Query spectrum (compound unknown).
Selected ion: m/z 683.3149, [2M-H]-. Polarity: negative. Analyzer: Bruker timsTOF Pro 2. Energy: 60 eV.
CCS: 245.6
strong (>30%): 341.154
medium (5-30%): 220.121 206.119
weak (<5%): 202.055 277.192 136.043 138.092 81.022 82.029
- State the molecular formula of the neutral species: C16H26N2O4S
- Anyone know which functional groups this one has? amide, sulfonamide, furan
- Resolved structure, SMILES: CC1CCCCC1NC(=O)c1ccc(S(=O)(=O)NC(C)(C)C)o1
